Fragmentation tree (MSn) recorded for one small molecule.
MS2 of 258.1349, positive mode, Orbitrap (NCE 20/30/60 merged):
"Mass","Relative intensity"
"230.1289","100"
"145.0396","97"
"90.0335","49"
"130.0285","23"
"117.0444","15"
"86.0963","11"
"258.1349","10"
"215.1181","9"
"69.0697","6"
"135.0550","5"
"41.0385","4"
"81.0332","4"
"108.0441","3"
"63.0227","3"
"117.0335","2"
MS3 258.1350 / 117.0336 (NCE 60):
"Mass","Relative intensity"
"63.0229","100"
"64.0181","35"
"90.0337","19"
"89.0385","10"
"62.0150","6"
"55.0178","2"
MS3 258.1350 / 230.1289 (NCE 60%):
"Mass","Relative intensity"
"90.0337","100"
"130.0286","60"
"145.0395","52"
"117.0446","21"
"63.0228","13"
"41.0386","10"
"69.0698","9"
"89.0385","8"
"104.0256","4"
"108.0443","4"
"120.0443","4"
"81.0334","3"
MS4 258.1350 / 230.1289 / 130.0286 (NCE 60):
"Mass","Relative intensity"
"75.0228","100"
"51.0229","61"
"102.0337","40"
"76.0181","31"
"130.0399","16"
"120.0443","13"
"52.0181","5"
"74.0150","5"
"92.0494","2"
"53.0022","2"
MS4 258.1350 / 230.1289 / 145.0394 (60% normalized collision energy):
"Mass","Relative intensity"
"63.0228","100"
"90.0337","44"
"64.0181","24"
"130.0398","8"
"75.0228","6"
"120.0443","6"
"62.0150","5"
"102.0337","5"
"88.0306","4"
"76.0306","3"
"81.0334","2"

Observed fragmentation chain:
C13H16N5O+, minus C5H11N5 gives C8H5O+
C13H16N5O+, minus N2 gives C13H16N3O+, minus C5H12N2 gives C8H4NO+
By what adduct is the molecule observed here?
[M+H]+
Which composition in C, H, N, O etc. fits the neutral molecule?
C13H15N5O
Molecular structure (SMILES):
CC1CCCN1C(=O)c1ccc(-c2nn[nH]n2)cc1
